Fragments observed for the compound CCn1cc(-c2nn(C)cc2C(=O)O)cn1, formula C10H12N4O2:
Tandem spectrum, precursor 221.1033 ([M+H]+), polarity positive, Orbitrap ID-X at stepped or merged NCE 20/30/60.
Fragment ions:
203.0926 1000 "C10H11N4O+"
221.1031 854 "C10H13N4O2+"
175.0615 204 "C8H7N4O+"
148.0505 119
42.0338 82
120.0556 77
134.0712 65
173.0822 51 "C9H9N4+"
134.0348 46
185.0821 44 "C10H9N4+"
106.0399 36
105.0446 29
157.0509 28 "C8H5N4+"
65.0384 23
56.0494 23
162.0661 23
